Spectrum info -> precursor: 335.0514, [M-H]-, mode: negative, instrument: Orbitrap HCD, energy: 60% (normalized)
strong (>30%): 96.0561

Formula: C14H17BrN4O
Which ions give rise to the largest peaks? 96.0561 C4H6N3-
Mass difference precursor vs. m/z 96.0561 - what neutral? C10H10BrNO
Annotated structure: Cc1nc(C)n(CC(C)C(=O)Nc2ccc(Br)cc2)n1
